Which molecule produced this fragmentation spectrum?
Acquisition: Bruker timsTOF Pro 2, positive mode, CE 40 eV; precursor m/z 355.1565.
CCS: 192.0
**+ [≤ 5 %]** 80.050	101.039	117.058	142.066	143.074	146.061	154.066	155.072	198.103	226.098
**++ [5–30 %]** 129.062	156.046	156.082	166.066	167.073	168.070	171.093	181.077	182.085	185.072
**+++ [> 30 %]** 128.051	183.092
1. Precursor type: [M+H]+
2. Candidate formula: C22H18N4O
3. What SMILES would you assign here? O=C(c1ccc2ccccc2n1)N1CCc2c(cnn2-c2ccccc2)C1
